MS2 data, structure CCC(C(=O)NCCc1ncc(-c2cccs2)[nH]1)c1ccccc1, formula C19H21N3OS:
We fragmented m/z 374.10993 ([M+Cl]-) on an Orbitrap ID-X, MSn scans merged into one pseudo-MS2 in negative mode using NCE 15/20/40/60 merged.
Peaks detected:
MAJOR (over 30%): 192.05987 [C9H10N3S-],338.13336 [C19H20N3OS-]
MODERATE (5 to 30%): 163.03328 [C8H7N2S-],162.02555 [C8H6N2S-]
MINOR (up to 5%): 131.06145,374.10918
